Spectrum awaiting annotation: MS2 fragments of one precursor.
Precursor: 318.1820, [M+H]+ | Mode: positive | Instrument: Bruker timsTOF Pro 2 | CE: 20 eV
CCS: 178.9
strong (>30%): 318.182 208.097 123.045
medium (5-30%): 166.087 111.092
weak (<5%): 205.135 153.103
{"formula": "C17H23N3O3", "groups": "amide; morpholine; furan; pyrazole", "smiles": "CCc1ccc(C(=O)N2CCOCC2c2c(C)nn(C)c2C)o1"}
